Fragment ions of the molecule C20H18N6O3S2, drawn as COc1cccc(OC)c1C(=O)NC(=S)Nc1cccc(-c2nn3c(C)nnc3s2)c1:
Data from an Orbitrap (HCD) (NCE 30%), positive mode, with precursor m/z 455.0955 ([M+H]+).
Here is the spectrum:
mz	Relative intensity	label
165.0547	5.0	C9H9O3+
182.0813	5.3	C9H12NO3+
274.0214	100.0	C11H8N5S2+
